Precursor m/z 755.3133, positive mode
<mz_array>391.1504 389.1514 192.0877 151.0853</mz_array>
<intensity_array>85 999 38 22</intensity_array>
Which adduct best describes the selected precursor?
[2M+Na]+
Anyone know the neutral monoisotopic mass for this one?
366.1613
Which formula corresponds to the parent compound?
C18H26N2O4S
Annotated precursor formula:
C36H52N4NaO8S2+
What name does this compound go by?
N-[2-oxo-2-(pyrrolidin-1-yl)ethyl]-2-(2,3,5,6-tetramethylbenzenesulfonyl)acetamide
Tentative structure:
Cc1cc(C)c(C)c(S(=O)(=O)CC(=O)NCC(=O)N2CCCC2)c1C
Instrument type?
Bruker timsTOF Pro 2
Which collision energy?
stepped 20/40/60 eV
CCS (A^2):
269.9
